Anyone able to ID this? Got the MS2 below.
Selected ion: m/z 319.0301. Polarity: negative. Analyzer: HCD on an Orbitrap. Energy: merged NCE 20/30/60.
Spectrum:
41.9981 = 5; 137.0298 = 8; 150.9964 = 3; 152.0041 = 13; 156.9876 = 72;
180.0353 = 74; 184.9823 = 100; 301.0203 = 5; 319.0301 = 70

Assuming [M-H]-, subtracting the adduct gives 319.0301 + 1.0073 = 320.0374 Da for the neutral.
43 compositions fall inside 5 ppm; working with C15H13ClN2O2S (-3.9 ppm; RDBE 10).
Top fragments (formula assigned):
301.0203 C15H10ClN2OS-, loss of water (H2O)
156.9876 C7H6ClS-, loss of C8H6N2O2
41.9981 CNO-, loss of C14H12ClNOS; cyanate
Pretty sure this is O=C(CSc1nc(=O)[nH]c2c1CCC2)c1ccc(Cl)cc1 - formula checks out as C15H13ClN2O2S.
